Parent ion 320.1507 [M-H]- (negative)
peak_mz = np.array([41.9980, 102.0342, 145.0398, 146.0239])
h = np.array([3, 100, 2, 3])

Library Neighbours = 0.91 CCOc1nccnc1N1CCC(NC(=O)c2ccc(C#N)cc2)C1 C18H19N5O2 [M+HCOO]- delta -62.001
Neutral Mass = 321.1590
Candidate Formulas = C13H19F4N5 (+1.0 ppm), C18H27NS2 (-1.6 ppm), C15H25F2NO2S (+1.8 ppm), C18H19N5O (-3.1 ppm); 12 CHNOPSFCl formulas within 5 ppm
Formula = C18H19N5O
Smiles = N#Cc1ccc(C(=O)NCC2CCN(c3ncccn3)CC2)cc1
Instrument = Orbitrap ID-X
Collision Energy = 45% (normalized)
